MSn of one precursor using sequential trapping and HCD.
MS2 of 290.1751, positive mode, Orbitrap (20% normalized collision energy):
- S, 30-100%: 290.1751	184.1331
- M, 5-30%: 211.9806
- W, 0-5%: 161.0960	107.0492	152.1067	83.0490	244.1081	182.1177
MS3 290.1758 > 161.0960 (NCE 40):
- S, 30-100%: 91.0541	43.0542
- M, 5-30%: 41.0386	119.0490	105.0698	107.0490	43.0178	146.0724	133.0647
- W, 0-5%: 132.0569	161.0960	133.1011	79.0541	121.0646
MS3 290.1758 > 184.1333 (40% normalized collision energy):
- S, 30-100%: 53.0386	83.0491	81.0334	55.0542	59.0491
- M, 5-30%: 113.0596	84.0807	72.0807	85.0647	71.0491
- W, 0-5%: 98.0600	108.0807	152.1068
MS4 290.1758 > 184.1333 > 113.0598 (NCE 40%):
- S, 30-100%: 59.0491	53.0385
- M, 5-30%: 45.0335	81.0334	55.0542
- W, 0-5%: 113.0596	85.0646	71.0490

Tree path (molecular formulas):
C17H24NO3+ -(C6H11NO2)-> C11H13O+
C17H24NO3+ -(C7H6O)-> C10H18NO2+ -(C4H9N)-> C6H9O2+
{"adduct": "[M+H]+", "formula": "C17H23NO3", "smiles": "C1(C)(C)CN(CC2(C(=O)OC)CC2)Cc2ccccc2O1"}
